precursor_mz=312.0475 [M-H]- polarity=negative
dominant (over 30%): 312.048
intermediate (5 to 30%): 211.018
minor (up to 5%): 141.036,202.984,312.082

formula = C12H15N3O3S2
smiles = COc1ccc(S(=O)(=O)Nc2nnc(C(C)C)s2)cc1
instrument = Orbitrap ID-X
collision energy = 20% (normalized)
